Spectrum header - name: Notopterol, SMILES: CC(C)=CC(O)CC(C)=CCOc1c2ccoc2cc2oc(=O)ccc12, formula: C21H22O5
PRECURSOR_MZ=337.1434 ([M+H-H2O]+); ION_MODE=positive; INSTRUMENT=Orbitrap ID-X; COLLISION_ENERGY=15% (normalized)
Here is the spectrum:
>30%: 203.0341	187.1119	109.1010
5-30%: 93.0696	163.0390	135.1167	107.0853
<5%: 337.1433
